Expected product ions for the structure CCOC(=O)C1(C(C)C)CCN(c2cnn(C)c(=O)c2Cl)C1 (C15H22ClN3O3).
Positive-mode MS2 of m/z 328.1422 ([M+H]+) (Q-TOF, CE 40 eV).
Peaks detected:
145.0170 2 C5H6ClN2O+
172.0276 35 C6H7ClN3O+
176.0822 18 C9H10N3O+
204.0772 9 C10H10N3O2+
212.0590 3 C9H11ClN3O+
218.1290 6 C12H16N3O+
222.0877 19 C10H12N3O3+
240.0900 2 C11H15ClN3O+
254.1058 3 C12H17ClN3O+
258.0640 2 C10H13ClN3O3+
264.1347 2 C13H18N3O3+
300.1113 100 C13H19ClN3O3+
328.1428 15 C15H23ClN3O3+
CCS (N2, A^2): 174.1
